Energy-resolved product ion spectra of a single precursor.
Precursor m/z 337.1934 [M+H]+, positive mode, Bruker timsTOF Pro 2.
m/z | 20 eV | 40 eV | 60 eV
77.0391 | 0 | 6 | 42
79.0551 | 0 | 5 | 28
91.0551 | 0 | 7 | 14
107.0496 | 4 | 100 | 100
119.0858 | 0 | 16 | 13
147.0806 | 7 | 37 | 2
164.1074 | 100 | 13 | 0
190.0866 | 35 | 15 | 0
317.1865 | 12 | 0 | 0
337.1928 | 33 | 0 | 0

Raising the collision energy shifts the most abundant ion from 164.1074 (C10H14NO+) to 107.0496 (C7H7O+).
- Write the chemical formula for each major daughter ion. 317.1865 C18H25N2O3+; 190.0866 C11H12NO2+; 164.1074 C10H14NO+; 147.0806 C10H11O+; 119.0858 C9H11+; 107.0496 C7H7O+; 91.0551 C4H8FO+; 77.0391 C6H5+
- Identify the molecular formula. C18H25FN2O3
- What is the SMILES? CC1CN(C(=O)NCC2(CF)CCOCC2)Cc2ccccc2O1
